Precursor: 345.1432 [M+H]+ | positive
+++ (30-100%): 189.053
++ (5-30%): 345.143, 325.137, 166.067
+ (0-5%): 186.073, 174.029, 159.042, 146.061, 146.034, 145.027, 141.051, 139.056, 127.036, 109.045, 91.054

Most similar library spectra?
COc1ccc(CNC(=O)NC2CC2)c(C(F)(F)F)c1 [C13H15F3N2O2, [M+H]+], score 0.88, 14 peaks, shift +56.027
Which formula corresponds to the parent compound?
C16H19F3N2O3
Annotate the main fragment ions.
325.137 C16H19F2N2O3+; 189.053 C9H8F3O+; 141.051 C8H7F2+
Rings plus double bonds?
7
Translate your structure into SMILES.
COc1ccc(CNC(=O)NC2CC3CCC2O3)c(C(F)(F)F)c1
Which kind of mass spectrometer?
Bruker timsTOF Pro 2
CE:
stepped 20/40/60 eV
CCS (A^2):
175.3
